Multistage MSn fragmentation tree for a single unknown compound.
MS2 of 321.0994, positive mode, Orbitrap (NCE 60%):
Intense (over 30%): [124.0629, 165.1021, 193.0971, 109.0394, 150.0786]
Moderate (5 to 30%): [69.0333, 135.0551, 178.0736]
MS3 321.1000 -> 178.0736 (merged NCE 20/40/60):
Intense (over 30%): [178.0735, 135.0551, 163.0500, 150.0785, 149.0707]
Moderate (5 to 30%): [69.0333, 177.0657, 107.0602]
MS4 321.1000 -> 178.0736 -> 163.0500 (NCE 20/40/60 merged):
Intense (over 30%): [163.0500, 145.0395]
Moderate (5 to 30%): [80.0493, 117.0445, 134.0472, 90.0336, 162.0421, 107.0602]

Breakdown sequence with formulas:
C16H18ClN2O3+ -(C7H8ClO)-> C9H10N2O2+ -(CH3)-> C8H7N2O2+
What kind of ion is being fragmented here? [M+H]+
Top-ranked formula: C16H17ClN2O3
Assigned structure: O=C(Nc1ccc(OC)nc1)C(C)(C)Oc1ccc(Cl)cc1
